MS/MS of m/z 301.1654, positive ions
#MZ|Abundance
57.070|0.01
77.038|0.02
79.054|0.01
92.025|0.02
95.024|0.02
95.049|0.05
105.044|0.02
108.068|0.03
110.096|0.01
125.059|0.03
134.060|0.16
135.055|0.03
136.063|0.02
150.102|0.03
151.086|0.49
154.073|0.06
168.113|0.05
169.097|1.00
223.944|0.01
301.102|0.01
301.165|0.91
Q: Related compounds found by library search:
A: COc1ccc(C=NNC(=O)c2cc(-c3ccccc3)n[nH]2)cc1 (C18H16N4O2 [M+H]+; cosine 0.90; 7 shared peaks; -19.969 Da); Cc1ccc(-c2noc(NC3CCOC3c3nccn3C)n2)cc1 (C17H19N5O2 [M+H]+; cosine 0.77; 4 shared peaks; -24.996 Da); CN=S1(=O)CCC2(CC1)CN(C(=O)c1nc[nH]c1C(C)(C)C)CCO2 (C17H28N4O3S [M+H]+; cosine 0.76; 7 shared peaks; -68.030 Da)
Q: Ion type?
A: [M+H]+
Q: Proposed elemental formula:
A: C16H20N4O2
Q: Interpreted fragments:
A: 168.113 C8H14N3O+, 151.086 C8H11N2O+, 150.102 C8H12N3+, 134.060 C8H8NO+, 108.068 C6H8N2+, 95.049 C6H7O+
Q: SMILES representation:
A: CC(C)(C)c1cc(C(=O)NN=Cc2ccc(OC)cc2)n[nH]1
Q: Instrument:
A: Orbitrap ID-X
Q: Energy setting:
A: merged NCE 20/30/60
